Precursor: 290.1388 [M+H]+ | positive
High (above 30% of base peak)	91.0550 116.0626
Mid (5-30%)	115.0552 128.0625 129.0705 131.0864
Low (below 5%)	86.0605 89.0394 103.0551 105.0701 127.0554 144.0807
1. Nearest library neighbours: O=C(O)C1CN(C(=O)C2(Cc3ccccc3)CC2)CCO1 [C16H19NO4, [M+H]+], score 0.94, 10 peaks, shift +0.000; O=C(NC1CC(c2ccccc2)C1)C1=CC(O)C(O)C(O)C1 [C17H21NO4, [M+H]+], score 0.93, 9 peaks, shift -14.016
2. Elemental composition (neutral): C16H19NO4
3. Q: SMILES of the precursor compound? c1ccc(C2(C(=O)N3CCOC(C(=O)O)C3)CC2)c(C)c1
4. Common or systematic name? 4-[1-(2-methylphenyl)cyclopropanecarbonyl]morpholine-2-carboxylic acid
5. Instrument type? Bruker timsTOF Pro 2
6. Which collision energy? 60 eV
7. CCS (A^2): 162.0
